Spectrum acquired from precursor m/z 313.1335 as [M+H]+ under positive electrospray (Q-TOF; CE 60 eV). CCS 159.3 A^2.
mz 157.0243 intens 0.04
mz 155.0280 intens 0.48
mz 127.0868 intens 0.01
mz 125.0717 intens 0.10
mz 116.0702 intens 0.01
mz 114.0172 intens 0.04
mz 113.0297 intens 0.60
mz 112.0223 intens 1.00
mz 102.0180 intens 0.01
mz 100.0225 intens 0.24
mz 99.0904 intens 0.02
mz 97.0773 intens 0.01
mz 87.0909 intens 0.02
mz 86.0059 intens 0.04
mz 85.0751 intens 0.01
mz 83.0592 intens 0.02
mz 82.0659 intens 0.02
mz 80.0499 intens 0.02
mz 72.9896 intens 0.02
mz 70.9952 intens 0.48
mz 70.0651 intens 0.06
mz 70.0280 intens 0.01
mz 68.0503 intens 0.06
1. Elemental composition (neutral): C13H20N4O3S
2. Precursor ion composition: C13H21N4O3S+
3. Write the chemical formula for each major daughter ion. 155.0280 C6H7N2OS+; 113.0297 C5H7NS+; 112.0223 C5H6NS+
4. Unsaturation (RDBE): 6
5. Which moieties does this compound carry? amide, methoxy, urea, piperazine, thiazole
6. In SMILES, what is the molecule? COCC(=O)N1CCN(C(=O)NCc2cnc(C)s2)CC1
